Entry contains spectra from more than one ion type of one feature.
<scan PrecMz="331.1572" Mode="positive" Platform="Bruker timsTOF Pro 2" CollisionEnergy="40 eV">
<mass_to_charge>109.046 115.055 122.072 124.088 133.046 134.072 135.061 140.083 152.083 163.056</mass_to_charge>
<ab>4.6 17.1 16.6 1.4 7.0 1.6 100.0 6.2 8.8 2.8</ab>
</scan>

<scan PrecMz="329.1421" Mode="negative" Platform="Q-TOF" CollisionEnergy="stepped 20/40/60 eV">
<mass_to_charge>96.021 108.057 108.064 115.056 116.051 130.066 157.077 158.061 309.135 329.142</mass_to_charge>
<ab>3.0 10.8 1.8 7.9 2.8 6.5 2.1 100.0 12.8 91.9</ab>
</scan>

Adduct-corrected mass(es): 330.1499 from 331.1572 as [M+H]+; 330.1494 from 329.1421 as [M-H]-.
Q: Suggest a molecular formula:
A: C17H19FN4O2
Q: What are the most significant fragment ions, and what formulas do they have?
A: from the [M+H]+ precursor, 135.061 C9H8F+, 133.046 C9H6F+, 109.046 C7H6F+
Q: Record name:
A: 1-(2-fluorophenyl)-N-{[(2S,3S)-2-(1H-1,2,4-triazol-5-yl)oxolan-3-yl]methyl}cyclopropane-1-carboxamide
Q: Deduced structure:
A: C1CC(CNC(=O)C2(c3ccccc3F)CC2)C(c2ncn[nH]2)O1
